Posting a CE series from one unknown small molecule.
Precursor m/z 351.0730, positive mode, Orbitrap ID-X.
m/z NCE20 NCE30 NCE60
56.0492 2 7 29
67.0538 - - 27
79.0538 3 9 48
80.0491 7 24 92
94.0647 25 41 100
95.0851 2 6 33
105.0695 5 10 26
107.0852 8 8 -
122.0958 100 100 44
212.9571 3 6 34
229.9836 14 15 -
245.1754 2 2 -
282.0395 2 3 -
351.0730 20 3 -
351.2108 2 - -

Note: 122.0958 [C8H12N+] is the top peak at low CE, replaced by 94.0647 [C6H8N+] once the energy is high.
Q: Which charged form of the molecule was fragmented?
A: [M+H]+
Q: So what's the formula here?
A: C17H16ClFN2OS
Q: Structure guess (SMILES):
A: O=C(NN=CC1CC2CCC1C2)c1sc2cc(F)ccc2c1Cl
